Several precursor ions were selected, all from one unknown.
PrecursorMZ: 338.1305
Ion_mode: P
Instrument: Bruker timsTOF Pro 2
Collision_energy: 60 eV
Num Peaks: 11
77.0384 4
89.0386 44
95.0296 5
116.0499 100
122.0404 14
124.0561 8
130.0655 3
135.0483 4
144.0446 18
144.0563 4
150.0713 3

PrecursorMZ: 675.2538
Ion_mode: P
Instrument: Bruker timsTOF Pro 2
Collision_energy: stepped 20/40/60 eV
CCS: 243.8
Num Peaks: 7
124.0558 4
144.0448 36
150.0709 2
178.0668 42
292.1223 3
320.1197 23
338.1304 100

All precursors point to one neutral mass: 337.1232 from 338.1305 as [M+H]+; 337.1233 from 675.2538 as [2M+H]+.
FORMULA	C19H16FN3O2
FRAGMENTS	from the [2M+H]+ precursor, 338.1304 C19H17FN3O2+; 320.1197 C19H15FN3O+; 178.0668 C10H9FNO+; 144.0448 C9H6NO+; 124.0558 C7H7FN+
SMILES	N#CCc1cccc(C(=O)NC2CCN(c3ccccc3F)C2=O)c1
